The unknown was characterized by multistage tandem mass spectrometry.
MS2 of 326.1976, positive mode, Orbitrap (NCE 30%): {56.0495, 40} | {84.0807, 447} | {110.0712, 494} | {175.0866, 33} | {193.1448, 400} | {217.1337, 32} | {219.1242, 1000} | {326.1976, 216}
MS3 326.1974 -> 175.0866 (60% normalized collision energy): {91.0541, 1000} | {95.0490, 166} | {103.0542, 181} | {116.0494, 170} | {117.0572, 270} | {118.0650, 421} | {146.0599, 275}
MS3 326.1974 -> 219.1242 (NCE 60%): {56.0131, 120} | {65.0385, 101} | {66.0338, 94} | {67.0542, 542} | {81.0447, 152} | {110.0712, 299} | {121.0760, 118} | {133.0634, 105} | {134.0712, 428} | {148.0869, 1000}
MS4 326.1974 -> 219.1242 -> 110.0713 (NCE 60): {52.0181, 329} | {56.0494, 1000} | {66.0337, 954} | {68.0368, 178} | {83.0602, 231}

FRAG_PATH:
C18H24N5O+ -(C8H13N3)-> C10H11N2O+
C18H24N5O+ -(C7H9N)-> C11H15N4O+ -(C6H7NO)-> C5H8N3+
1. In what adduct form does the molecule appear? [M+H]+
2. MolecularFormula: C18H23N5O
3. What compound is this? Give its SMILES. Cc1ccccc1NC(=O)N1CCC(N(C)c2ccncn2)CC1
